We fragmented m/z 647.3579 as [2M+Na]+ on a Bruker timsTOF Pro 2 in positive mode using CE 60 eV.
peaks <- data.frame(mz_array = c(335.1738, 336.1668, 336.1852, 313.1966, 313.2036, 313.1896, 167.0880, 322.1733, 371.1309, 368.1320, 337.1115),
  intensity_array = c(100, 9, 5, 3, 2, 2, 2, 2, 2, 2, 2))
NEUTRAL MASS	312.1838
FORMULA	C19H24N2O2
RDBE	9
